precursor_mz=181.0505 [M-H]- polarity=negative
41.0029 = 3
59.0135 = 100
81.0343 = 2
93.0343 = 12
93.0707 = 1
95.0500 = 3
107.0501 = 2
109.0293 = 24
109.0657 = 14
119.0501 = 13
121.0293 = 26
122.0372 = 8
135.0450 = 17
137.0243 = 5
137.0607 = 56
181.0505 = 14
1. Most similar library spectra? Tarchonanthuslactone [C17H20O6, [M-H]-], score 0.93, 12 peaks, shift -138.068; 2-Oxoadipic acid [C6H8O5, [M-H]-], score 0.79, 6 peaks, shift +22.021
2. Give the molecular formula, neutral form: C9H10O4
3. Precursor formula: C9H9O4-
4. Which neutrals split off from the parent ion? CO2 (carbon dioxide) to 137.0607; CH2O2 (formic acid (or H2O + CO)) to 135.0450; C2H4O2 (acetic acid) to 121.0293
5. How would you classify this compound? Phenylpropanoids and polyketides > Phenylpropanoic acids
6. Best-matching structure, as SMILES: O=C(O)CCc1ccc(O)c(O)c1
7. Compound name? Dihydrocaffeic acid
8. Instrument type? Orbitrap ID-X
9. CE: NCE 30%
